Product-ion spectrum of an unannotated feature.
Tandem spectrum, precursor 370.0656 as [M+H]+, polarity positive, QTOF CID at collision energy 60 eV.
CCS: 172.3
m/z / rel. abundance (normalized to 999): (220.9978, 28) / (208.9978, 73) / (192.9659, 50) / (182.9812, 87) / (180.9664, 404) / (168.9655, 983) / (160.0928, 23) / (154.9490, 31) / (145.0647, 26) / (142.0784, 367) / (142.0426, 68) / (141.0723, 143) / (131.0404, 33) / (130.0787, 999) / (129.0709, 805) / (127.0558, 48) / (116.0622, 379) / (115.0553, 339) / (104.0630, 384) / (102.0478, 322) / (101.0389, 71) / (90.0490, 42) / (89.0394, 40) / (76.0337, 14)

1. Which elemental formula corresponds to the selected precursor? C16H21BrNO4+
2. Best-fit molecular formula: C16H20BrNO4
3. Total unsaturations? 7
4. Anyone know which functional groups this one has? carboxylic acid; amide; benzene ring; aryl bromide
5. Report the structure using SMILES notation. c1cc(Br)cc(C2(C(=O)N(C)CCC(=O)O)CCOCC2)c1
6. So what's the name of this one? 3-{1-[4-(3-bromophenyl)oxan-4-yl]-N-methylformamido}propanoic acid
